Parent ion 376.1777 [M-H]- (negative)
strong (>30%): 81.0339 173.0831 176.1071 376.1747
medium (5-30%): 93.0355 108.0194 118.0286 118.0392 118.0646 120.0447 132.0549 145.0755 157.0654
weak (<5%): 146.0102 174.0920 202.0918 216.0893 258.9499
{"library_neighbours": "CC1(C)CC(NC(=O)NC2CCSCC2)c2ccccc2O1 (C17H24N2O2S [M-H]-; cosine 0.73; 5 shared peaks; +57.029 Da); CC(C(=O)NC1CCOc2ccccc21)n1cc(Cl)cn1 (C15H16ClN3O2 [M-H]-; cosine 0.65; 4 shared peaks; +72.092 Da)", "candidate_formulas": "C21H23N5O2 (-0.5 ppm), C12H29ClFN5O5 (+2.3 ppm), C12H30F2N5O2PS (+6.3 ppm), C18H27N5O2S (-9.5 ppm), C15H31Cl2F2N3O (+9.9 ppm); 57 CHNOPSFCl formulas within 10 ppm", "formula": "C21H23N5O2", "rdbe": "13", "smiles": "CC1(C)CC(NC(=O)Nc2ccn(Cc3ccncc3)n2)c2ccccc2O1", "name": "1-(2,2-dimethyl-3,4-dihydro-2H-1-benzopyran-4-yl)-3-{1-[(pyridin-4-yl)methyl]-1H-pyrazol-3-yl}urea", "instrument": "Bruker timsTOF Pro 2", "collision_energy": "20/40/60 eV combined", "ccs": "205.3"}
